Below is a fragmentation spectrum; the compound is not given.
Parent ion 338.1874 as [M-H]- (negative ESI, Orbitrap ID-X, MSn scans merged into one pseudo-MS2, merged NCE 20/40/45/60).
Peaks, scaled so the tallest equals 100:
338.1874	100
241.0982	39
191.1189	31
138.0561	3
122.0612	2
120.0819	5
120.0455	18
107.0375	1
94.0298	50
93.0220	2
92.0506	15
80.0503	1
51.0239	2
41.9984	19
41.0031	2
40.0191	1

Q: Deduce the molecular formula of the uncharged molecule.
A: C20H25N3O2
Q: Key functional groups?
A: amide; tertiary amine; benzene ring; pyridine; pyrrolidine
Q: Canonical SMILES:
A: CCc1ccc(NC(=O)c2ccc(=O)n(CCN3CCCC3)c2)cc1
Q: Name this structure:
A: N-(4-ETHYLPHENYL)-6-OXO-1-[2-(PYRROLIDIN-1-YL)ETHYL]-1,6-DIHYDROPYRIDINE-3-CARBOXAMIDE
